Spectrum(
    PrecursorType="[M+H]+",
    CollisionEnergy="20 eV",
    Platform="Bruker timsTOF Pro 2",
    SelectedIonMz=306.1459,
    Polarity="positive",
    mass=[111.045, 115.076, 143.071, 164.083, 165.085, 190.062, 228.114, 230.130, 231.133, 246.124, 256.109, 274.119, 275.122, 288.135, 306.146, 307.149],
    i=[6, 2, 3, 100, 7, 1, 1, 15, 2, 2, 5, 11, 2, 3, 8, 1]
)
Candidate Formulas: C14H24ClNO4 (-2.5 ppm), C15H19N3O4 (+3.5 ppm), C13H21F2N3OS (+4.2 ppm), C12H20F5NO2 (-9.2 ppm); 28 CHNOPSFCl formulas within 10 ppm
Formula: C15H19N3O4
Smiles: c1(C)ccc(-c2cc(NC(=O)CCCCC(=O)OC)[nH]n2)o1
